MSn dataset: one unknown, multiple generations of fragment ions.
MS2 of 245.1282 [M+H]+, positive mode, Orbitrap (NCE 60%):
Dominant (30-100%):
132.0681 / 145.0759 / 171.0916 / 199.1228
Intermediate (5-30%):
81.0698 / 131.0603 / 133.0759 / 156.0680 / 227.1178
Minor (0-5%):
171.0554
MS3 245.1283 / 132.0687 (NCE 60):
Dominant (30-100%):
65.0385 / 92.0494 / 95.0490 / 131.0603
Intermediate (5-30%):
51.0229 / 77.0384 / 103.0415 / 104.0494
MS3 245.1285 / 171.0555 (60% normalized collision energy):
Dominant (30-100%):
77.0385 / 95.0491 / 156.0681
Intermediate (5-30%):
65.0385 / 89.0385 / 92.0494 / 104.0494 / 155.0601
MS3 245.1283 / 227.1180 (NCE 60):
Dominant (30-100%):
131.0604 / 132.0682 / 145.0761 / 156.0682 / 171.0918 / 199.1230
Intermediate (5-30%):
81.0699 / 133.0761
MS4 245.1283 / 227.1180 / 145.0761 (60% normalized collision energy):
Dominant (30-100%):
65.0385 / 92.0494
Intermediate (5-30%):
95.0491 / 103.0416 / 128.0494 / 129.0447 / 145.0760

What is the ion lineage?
C14H17N2O2+, minus C6H9O2 gives C8H8N2+
C14H17N2O2+, minus C4H10O gives C10H7N2O+
C14H17N2O2+, minus H2O gives C14H15N2O+, minus C5H6O gives C9H9N2+
Q: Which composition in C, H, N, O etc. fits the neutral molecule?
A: C14H16N2O2
Q: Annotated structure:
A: O=C(O)C1CCCCC1c1nc2ccccc2[nH]1
